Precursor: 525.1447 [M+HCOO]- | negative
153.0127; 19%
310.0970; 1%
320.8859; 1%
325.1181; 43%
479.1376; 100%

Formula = C24H24N4O5S
Neutral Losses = CH2O2 (formic acid from the adduct) to 479.1376
Rdbe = 15
Smiles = COc1cc(Oc2ccnc3cc(OC)c(OC)cc23)ccc1NC(=O)NC(C)c1nccs1
Instrument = Orbitrap ID-X
Collision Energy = NCE 15
